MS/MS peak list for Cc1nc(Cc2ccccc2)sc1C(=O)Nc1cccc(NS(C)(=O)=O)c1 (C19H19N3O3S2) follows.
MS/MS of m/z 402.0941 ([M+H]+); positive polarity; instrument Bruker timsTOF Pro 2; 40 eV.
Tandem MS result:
* [216.0486,100]
* [188.0535,11]
* [218.0455,6]
* [323.1088,5]
* [402.0940,5]
* [190.0659,4]
* [215.0403,2]
CCS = 184.8
